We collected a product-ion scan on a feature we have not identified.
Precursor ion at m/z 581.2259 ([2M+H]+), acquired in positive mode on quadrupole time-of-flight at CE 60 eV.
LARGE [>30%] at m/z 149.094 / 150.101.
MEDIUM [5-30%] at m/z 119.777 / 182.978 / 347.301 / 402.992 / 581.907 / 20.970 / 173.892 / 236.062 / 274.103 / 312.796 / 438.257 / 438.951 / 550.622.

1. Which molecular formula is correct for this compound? C15H18N2O2S
2. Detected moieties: amide; methoxy; benzene ring; thiazole
3. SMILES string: COc1ccccc1C(C)(C)NC(=O)c1csc(C)n1
4. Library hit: N-[2-(2-methoxyphenyl)propan-2-yl]-2-methyl-1,3-thiazole-4-carboxamide
